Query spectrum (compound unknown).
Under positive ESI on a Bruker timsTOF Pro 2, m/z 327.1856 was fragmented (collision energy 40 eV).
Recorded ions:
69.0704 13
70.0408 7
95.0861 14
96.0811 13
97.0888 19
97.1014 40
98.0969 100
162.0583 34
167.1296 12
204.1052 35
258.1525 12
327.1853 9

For [M+H]+ the neutral molecule weighs 327.1856 - 1.0073 = 326.1783.
Formula: C15H26N4O2S, +2.1 ppm, RDBE 5 (one of 30 candidates at 10 ppm).
Subformula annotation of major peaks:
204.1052 C9H18NO2S+, loss of C6H9N3
162.0583 C6H12NO2S+, loss of C9H15N3
98.0969 C6H12N+, loss of C9H15N3O2S
97.1014 C7H13+, loss of C8H14N4O2S
97.0888 C6H11N+, loss of C9H16N3O2S
Substructure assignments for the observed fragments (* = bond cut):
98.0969 *CC1CCCN(*)C1
97.1014 *CCC1CCCC1
97.0888 *CC1CCCN(*)C1
In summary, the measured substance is O=S(=O)(CCC1CCCC1)N1CCCC(Cn2cncn2)C1, of composition C15H26N4O2S.
